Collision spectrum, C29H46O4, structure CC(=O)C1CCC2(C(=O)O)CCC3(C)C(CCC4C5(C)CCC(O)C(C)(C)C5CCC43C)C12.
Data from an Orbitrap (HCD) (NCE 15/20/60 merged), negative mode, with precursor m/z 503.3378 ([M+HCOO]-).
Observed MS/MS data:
57.034	7	C3H5O-
69.034	4	C4H5O-
413.340	6
457.330	100	C29H45O4-
